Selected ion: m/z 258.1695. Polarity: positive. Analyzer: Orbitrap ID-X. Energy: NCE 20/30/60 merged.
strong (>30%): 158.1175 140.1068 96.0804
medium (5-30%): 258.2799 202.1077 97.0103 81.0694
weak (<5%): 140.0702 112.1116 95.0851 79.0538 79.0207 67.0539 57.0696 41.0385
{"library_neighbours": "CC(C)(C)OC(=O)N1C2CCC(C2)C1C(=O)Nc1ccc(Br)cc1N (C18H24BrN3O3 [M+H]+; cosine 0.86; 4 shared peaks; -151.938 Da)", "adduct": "[M+H]+", "neutral_mass": "257.1627", "candidate_formulas": "C13H23NO4 (-1.9 ppm), C14H24FNS (+3.4 ppm)", "formula": "C13H23NO4", "smiles": "CC(C)(C)OC(=O)N1CCCC(CCC(=O)O)C1"}
